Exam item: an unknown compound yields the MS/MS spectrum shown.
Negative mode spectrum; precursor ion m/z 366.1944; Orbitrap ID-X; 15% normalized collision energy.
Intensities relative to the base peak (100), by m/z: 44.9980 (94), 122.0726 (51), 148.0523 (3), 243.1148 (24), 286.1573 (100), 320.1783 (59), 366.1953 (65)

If [M-H]- is correct, the neutral compound is 366.1944 + 1.0073 = 367.2017 Da.
The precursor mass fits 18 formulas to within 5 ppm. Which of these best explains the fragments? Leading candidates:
C17H26FN5O3 -0.8 ppm, 100%
C11H27FN9O2P +2.0 ppm, 99%
C20H25N5O2 +2.3 ppm, 100%
C12H29N7O4S +4.1 ppm, 99%
Result: C20H25N5O2 (+2.3 ppm, RDBE 11). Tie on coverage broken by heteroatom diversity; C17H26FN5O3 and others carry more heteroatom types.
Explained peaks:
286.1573 C16H20N3O2-, loss of C4H4N2
243.1148 C14H15N2O2-, loss of C6H9N3
122.0726 C6H8N3-, loss of C14H16N2O2
Observed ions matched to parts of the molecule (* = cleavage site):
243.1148 *C(=O)NCc1ccc(C(=O)N2CCCCC2)cc1
122.0726 *N1CCn2cncc2C1
Confirmed: O=C(NCc1ccc(C(=O)N2CCCCC2)cc1)N1CCn2cncc2C1 (C20H25N5O2).
